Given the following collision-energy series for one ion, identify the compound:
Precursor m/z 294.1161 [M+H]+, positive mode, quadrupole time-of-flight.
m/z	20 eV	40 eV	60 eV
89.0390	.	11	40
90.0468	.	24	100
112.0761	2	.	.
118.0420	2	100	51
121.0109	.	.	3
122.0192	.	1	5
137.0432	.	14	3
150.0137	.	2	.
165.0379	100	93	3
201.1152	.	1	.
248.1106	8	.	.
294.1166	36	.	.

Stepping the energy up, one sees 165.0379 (C9H9OS+) lose its lead to 90.0468 (C7H6+).
formula	C15H19NO3S
name	3-methyl-1-{4-[(methylsulfanyl)methyl]benzoyl}pyrrolidine-3-carboxylic acid
smiles	CSCc1ccc(C(=O)N2CCC(C)(C(=O)O)C2)cc1
